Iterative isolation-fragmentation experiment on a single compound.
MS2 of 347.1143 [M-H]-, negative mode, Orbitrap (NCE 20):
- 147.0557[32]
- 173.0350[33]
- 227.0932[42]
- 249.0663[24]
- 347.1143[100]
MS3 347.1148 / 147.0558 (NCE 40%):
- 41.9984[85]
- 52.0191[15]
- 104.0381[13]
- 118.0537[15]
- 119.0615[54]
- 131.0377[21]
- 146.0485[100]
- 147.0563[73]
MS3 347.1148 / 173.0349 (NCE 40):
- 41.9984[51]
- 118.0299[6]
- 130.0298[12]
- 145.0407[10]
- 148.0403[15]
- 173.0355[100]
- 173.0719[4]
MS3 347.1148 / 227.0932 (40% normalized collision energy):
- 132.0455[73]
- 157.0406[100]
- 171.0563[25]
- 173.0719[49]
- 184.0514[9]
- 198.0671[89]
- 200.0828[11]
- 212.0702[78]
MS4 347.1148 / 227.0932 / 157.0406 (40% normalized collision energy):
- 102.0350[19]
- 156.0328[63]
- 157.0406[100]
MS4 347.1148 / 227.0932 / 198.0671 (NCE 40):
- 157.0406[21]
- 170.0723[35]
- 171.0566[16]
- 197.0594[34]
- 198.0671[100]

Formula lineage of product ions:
C19H15N4O3-, minus C11H8N2O2 gives C8H7N2O-
C19H15N4O3-, minus C10H10N2O gives C9H5N2O2-
- Based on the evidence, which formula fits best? C19H16N4O3
- Which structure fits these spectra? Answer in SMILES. Cn1cc(Oc2ccccc2C(=O)Nc2ccc3c(c2)CC(=O)N3)cn1
